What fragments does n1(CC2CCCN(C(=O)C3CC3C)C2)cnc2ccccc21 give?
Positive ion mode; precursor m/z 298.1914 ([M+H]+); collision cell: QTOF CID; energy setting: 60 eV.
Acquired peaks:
69.0700 6 C5H9+
70.0651 12 C4H8N+
77.0389 2 C6H5+
79.0541 4 C6H7+
81.0698 3 C6H9+
83.0497 100 C5H7O+
92.0498 14 C6H6N+
96.0812 2 C6H10N+
98.0971 58 C6H12N+
106.0665 2 C7H8N+
118.0536 4 C7H6N2+
119.0612 26 C7H7N2+
131.0611 4 C8H7N2+
132.0680 4 C8H8N2+
133.0772 11 C8H9N2+
